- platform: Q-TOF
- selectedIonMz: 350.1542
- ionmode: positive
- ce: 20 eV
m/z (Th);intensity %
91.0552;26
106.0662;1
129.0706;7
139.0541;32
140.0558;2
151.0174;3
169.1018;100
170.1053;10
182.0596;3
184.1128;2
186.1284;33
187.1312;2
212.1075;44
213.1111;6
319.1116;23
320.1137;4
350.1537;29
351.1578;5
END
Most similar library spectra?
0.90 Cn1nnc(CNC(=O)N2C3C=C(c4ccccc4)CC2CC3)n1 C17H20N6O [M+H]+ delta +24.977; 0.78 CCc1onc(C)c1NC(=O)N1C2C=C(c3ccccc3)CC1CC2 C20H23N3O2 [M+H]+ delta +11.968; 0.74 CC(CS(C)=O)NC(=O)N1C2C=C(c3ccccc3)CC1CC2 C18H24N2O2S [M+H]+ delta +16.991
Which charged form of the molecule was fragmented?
[M+H]+
Formula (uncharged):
C17H23N3O3S
Which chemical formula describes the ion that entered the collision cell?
C17H24N3O3S+
Observed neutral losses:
CH5N (methylamine) to 319.1116
Structural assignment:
CNS(=O)(=O)CCNC(=O)N1C2C=C(c3ccccc3)CC1CC2
